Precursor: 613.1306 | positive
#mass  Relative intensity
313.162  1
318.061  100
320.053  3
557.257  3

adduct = [2M+Na]+
formula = C14H17NO2S2
instrument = Bruker timsTOF Pro 2
collision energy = 20 eV
